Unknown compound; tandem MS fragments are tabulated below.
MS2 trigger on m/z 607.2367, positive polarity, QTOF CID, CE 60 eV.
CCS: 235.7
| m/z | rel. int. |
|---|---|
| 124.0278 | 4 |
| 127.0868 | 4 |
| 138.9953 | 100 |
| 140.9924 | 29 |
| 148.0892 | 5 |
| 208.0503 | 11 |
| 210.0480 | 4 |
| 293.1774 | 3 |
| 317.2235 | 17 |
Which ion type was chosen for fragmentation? [2M+H]+
State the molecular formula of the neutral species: C16H18ClN3O
Any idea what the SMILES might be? Cc1n[nH]c(C)c1C1CCCN1C(=O)c1ccccc1Cl
